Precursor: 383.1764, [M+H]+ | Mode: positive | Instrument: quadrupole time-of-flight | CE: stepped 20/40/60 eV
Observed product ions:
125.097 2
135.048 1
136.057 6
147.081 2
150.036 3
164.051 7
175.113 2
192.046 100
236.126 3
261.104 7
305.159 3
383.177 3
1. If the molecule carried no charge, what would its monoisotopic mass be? 382.1693
2. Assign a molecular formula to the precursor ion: C22H24FN2O3+
3. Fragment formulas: 261.104 C14H14FN2O2+; 192.046 C10H7FNO2+; 164.051 C9H7FNO+; 136.057 C8H7FN+
4. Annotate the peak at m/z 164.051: C9H7FNO+
5. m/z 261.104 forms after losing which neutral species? C8H10O
6. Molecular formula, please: C22H23FN2O3
7. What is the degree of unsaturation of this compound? 12
8. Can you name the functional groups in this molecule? amide, lactam, benzene ring, pyrrolidine, aryl fluoride
9. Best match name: 6-[2-(4-ethoxyphenyl)pyrrolidine-1-carbonyl]-7-fluoro-1,2,3,4-tetrahydroquinolin-2-one
10. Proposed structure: CCOc1ccc(C2CCCN2C(=O)c2cc3c(cc2F)NC(=O)CC3)cc1
